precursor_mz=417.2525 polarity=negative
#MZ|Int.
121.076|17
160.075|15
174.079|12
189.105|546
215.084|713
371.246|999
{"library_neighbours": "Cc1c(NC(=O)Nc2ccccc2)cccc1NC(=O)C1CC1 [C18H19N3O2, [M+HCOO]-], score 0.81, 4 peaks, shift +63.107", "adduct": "[M+HCOO]-", "formula": "C21H32N4O2", "fragments": "371.246 C21H31N4O2-; 215.084 C12H11N2O2-; 189.105 C11H13N2O-", "groups": "amide, secondary amine, urea, benzene ring, piperidine", "smiles": "CC1(C)CC(NC(=O)NCc2cccc(NC(=O)C3CC3)c2)CC(C)(C)N1", "instrument": "Bruker timsTOF Pro 2", "collision_energy": "40 eV", "ccs": "211.2"}
